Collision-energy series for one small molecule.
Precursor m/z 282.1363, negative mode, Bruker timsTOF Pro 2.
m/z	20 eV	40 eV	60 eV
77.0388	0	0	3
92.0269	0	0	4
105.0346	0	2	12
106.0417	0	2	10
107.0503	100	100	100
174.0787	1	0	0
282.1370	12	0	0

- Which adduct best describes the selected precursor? [M-H]-
- Assign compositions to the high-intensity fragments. 107.0503 C7H7O-; 105.0346 C7H5O-
- What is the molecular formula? C15H17N5O
- Structure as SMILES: Cc1ccc(OCCNc2cc(C)nc3ncnn23)cc1
